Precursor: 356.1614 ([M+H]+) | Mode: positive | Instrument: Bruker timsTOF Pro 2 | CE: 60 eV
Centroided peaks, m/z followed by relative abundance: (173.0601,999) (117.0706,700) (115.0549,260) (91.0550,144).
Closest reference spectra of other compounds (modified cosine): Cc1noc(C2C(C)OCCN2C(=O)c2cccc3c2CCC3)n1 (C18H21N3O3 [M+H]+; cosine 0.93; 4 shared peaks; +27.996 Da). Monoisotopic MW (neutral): 355.1532. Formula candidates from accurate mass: C19H21N3O4 (+2.6 ppm), C16H25N3O4S (-6.9 ppm), C10H20F3N9S (+7.5 ppm), C13H26ClN3O6 (+8.8 ppm); 57 CHNOPSFCl formulas within 10 ppm. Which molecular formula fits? C19H21N3O4. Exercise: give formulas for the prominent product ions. 173.0601 C11H9O2+, 117.0706 C9H9+, 115.0549 C9H7+. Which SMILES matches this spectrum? COC1CC(c2nnc(C)o2)N(C(=O)c2cc3cc(C)c(C)cc3o2)C1. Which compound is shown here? 2-[(2R,4S)-1-(5,6-dimethyl-1-benzofuran-2-carbonyl)-4-methoxypyrrolidin-2-yl]-5-methyl-1,3,4-oxadiazole.
